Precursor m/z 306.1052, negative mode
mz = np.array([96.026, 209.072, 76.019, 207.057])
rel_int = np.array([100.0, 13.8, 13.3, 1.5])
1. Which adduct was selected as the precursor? [M-H]-
2. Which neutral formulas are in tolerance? C20H18ClN (-1.0 ppm), C18H14FN3O (+1.3 ppm), C21H13N3 (+5.0 ppm), C10H13N9O3 (-5.4 ppm); 40 CHNOPSFCl formulas within 10 ppm
3. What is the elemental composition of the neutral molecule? C18H14FN3O
4. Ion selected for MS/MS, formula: C18H13FN3O-
5. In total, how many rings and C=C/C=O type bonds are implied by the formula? 13
6. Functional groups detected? amide, benzene ring, pyridine, aryl fluoride
7. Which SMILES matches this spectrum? O=C(Nc1ccc(Cc2ccncc2)cc1)c1ccncc1F
8. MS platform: Bruker timsTOF Pro 2
9. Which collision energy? 40 eV
10. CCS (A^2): 178.8
